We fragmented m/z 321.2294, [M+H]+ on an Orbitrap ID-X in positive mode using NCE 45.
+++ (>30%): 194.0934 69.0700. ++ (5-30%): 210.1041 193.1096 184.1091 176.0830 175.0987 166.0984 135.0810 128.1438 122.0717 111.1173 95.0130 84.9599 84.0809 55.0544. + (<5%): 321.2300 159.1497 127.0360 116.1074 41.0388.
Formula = C17H28N4O2
Smiles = O=C(Cc1nc(C2CCOCC2)n[nH]1)NCCCC1CCCC1
